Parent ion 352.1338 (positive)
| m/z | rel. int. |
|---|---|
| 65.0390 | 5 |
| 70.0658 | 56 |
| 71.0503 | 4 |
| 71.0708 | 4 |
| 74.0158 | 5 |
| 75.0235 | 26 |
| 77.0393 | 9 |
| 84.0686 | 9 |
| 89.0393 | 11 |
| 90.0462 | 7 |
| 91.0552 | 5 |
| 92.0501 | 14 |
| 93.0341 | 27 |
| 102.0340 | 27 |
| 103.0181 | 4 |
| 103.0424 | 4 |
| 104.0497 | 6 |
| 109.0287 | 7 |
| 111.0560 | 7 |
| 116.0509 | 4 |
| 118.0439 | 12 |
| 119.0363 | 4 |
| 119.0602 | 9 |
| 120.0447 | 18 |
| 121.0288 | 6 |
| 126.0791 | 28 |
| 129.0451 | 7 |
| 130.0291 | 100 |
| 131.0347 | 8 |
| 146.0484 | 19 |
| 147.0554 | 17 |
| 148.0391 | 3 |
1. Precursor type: [M+H]+
2. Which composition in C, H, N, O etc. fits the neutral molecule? C16H21N3O4S
3. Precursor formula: C16H22N3O4S+
4. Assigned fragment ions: 126.0791 C6H10N2O+, 93.0341 C6H5O+, 70.0658 C4H8N+
5. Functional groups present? sulfonamide; benzene ring; pyrrolidine
6. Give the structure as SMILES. CC(C)c1nnc(COc2ccc(S(=O)(=O)N3CCCC3)cc2)o1
7. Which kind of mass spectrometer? Bruker timsTOF Pro 2
8. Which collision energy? 60 eV
